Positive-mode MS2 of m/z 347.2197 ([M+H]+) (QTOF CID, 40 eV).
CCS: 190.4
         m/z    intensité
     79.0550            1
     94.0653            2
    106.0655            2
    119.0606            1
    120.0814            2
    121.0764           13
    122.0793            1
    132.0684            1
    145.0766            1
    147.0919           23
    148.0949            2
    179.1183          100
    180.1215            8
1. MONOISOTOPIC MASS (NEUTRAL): 346.2117
2. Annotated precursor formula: C17H27N6O2+
3. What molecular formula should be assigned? C17H26N6O2
4. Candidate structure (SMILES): COCCn1cc2c(n1)C(NC(=O)c1cn(C(C)(C)C)nn1)CCC2
